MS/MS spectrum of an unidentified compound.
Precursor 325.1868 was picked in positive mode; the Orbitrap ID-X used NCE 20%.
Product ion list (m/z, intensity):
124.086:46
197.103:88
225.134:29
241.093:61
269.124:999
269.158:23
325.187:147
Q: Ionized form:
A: [M+H]+
Q: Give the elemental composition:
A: C15H24N4O4
Q: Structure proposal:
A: CCOC(=O)n1nc(N)c2c1C(C)(C)N(C(=O)OC(C)(C)C)C2
